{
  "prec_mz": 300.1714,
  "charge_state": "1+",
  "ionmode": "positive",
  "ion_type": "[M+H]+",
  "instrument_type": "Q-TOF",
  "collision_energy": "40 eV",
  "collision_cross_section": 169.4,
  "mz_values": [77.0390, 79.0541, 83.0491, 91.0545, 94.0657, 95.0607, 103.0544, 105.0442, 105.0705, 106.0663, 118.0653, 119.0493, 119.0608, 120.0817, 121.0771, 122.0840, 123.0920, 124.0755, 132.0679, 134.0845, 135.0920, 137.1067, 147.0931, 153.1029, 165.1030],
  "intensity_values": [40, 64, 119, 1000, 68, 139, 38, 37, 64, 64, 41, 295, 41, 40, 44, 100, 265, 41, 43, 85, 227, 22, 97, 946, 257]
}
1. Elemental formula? C17H21N3O2
2. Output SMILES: C1(CNC(=O)C2C=CC=CC=C2)CCOC1c1ccnn1C
